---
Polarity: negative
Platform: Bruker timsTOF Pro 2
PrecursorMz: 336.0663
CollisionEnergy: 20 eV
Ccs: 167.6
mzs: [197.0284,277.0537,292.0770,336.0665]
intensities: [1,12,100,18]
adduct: [M-H]-
formula: C14H15N3O5S
neutral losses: CO2 (carbon dioxide) to 292.0770
smiles: Cn1ncc(NS(=O)(=O)c2cccc3c2OCCC3)c1C(=O)O
